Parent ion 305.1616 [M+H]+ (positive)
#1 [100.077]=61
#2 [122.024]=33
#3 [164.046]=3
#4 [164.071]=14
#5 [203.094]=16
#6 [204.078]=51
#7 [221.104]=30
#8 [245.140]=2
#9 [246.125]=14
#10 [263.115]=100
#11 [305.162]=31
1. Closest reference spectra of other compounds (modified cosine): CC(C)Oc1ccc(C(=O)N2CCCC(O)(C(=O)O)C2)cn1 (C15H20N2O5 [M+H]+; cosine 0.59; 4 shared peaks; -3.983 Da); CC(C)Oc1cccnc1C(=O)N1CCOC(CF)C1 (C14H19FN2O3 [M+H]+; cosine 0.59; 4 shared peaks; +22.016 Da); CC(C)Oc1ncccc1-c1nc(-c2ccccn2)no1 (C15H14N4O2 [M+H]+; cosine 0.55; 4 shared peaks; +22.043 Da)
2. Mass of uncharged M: 304.1535
3. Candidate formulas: C10H23F3N4OS (-0.5 ppm), C15H20N4O3 (+2.6 ppm), C12H24ClF3N2O (+4.6 ppm); 20 CHNOPSFCl formulas within 10 ppm
4. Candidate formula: C15H20N4O3
5. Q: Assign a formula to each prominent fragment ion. 263.115 C12H15N4O3+, 204.078 C10H10N3O2+, 100.077 C5H10NO+
6. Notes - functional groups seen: amide, pyridine
7. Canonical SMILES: c1ccc(-c2nc(C(C)(C)NC(C)=O)no2)c(OC(C)C)n1
8. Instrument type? Bruker timsTOF Pro 2
9. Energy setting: 20 eV
10. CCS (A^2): 168.3
